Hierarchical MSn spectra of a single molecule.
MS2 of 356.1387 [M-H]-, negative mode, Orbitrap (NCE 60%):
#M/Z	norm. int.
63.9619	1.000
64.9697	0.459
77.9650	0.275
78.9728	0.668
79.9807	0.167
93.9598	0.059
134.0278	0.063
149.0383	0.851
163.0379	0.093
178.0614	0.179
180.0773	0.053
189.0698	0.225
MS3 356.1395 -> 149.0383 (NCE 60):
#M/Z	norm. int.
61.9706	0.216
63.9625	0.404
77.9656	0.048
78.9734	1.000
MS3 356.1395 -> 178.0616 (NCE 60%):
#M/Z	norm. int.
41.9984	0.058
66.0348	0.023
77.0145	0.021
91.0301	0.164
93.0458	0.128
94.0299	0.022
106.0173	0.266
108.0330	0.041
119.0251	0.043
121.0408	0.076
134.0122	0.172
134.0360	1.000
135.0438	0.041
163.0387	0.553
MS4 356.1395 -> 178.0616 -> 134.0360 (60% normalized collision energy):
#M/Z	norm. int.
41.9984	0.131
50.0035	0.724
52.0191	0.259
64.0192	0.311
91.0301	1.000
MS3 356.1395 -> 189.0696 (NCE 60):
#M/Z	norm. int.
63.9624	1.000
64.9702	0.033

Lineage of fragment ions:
C14H22N5O4S- -(C10H13N3O2)-> C4H9N2O2S-
C14H22N5O4S- -(C6H14N2O2S)-> C8H8N3O2- -(C2H4O)-> C6H4N3O-
C14H22N5O4S- -(C7H9N3O2)-> C7H13N2O2S-
1. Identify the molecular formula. C14H23N5O4S
2. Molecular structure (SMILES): Cn1c(N2CCC(NS(=O)(=O)N3CCCC3)C2)cc(=O)n(C)c1=O
